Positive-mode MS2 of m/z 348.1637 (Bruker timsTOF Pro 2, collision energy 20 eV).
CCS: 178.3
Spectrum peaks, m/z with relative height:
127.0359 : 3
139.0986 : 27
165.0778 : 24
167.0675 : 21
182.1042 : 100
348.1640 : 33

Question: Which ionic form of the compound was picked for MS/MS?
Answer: [M+H]+
Question: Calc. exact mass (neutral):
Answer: 347.1558
Question: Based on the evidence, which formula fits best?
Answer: C17H19F2N5O
Question: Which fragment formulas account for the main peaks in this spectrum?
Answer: 182.1042 C7H12N5O+, 167.0675 C10H9F2+, 165.0778 C7H9N4O+, 127.0359 C7H5F2+
Question: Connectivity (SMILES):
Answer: CN(C)c1ccnc(NC(=O)NC2(c3c(F)cccc3F)CCC2)n1
